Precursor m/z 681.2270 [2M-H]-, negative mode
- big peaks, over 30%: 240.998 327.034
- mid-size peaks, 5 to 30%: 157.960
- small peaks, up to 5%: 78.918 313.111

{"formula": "C15H17F2N3O4", "instrument": "Bruker timsTOF Pro 2", "collision_energy": "40 eV", "ccs": "257.3"}
